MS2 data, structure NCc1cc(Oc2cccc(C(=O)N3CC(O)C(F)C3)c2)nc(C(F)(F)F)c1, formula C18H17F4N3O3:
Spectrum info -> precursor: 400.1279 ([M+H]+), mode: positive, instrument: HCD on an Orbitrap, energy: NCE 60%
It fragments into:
238.0477 100 C12H7F3NO+
295.0700 63
250.0474 42 C13H7F3NO+
198.0793 36 C12H10N2O+
267.0753 31
